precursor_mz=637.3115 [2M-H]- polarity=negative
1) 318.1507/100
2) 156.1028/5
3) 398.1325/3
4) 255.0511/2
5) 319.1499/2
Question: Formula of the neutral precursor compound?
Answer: C18H22FNO3
Question: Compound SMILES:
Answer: O=C(O)CCC1CCCCN1C(=O)CC=Cc1ccc(F)cc1
Question: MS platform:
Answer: Bruker timsTOF Pro 2
Question: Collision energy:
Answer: 20 eV
Question: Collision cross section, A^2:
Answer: 250.9
